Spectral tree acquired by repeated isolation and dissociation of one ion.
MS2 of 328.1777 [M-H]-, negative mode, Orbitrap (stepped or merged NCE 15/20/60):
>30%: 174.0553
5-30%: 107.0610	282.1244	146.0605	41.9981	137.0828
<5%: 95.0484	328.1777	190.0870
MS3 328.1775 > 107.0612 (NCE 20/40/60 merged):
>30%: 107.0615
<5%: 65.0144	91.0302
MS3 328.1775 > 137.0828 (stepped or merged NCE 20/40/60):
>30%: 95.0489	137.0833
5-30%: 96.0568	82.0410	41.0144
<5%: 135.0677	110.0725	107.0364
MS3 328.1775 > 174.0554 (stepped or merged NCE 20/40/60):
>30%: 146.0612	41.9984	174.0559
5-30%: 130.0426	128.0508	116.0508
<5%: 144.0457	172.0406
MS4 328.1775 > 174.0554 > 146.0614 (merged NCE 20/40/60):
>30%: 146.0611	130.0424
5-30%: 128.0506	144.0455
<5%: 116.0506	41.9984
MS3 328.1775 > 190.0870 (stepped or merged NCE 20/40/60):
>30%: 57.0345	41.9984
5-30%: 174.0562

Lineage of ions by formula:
C17H22N5O2- -(C11H15N3O2)-> C6H7N2-
C17H22N5O2- -(C11H13NO2)-> C6H9N4-
C17H22N5O2- -(C7H14N4)-> C10H8NO2- -(CO)-> C9H8NO-
C17H22N5O2- -(C6H10N4)-> C11H12NO2-
Q: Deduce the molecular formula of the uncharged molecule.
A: C17H23N5O2
Q: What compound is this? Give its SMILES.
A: Cc1nc2n(n1)CCN(C(=O)NCc1ccc(C(C)(C)O)cc1)C2
